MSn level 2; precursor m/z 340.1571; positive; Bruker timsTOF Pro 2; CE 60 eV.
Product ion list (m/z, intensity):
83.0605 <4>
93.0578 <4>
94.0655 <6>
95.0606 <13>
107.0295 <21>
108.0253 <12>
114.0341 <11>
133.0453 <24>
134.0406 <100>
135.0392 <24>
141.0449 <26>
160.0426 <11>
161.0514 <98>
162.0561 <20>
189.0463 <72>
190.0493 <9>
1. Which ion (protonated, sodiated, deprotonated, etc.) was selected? [M+H]+
2. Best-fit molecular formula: C18H18FN5O
3. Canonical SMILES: Cn1cc(C2CCCN2C(=O)c2ccc(-n3cccn3)c(F)c2)cn1
